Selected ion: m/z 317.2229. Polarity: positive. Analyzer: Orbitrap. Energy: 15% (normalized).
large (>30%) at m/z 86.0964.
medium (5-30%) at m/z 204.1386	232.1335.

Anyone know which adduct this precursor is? [M+H]+
What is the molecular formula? C19H28N2O2
Main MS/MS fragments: 232.1335 C14H18NO2+; 204.1386 C13H18NO+; 86.0964 C5H12N+
Which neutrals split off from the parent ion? C5H11N (piperidine) to 232.1335
Are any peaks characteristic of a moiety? 86.0964 = leucine/isoleucine immonium
What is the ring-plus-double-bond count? 7
Best-matching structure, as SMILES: CC(C)CC(NC(=O)Cc1ccccc1)C(=O)N1CCCCC1
